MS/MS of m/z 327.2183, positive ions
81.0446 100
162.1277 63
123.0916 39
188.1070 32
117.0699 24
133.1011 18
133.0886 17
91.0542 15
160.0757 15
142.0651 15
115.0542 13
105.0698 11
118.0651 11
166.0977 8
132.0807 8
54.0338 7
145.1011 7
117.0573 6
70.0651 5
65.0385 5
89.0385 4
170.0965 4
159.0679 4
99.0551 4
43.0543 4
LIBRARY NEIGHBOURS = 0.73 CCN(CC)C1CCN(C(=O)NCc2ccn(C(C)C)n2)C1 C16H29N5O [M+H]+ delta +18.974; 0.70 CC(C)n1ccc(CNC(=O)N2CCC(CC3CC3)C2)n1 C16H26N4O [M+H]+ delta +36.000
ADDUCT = [M+H]+
FORMULA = C19H26N4O
FRAGMENTS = 188.1070 C12H14NO+, 162.1277 C11H16N+, 123.0916 C7H11N2+, 117.0699 C9H9+, 81.0446 C4H5N2+
SMILES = c12cc(CC)ccc1CN(C(=O)NCc1ccn(C(C)C)n1)CC2
INSTRUMENT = Orbitrap ID-X, MSn scans merged into one pseudo-MS2
COLLISION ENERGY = NCE 20/30/40/60 merged
